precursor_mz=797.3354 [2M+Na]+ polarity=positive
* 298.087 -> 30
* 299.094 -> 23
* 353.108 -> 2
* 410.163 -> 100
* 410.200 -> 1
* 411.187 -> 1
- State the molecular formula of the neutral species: C19H25N5O2S
- In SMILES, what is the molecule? Cc1ccccc1-n1c(SC(C)C(=O)NC2CC2)nnc1N1CCOCC1
- MS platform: Bruker timsTOF Pro 2
- Which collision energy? 60 eV
- Collision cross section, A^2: 282.7
